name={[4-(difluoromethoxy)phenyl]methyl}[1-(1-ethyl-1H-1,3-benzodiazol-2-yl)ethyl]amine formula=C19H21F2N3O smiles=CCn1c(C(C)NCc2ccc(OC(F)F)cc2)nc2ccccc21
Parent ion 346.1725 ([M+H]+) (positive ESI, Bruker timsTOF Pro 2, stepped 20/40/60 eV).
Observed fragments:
92.050 (8, C6H6N+), 107.050 (18, C7H7O+), 119.061 (30, C7H7N2+), 145.077 (27, C9H9N2+), 147.092 (100, C9H11N2+), 157.046 (19, C8H7F2O+), 173.108 (90, C11H13N2+), 346.173 (11, C19H22F2N3O+)
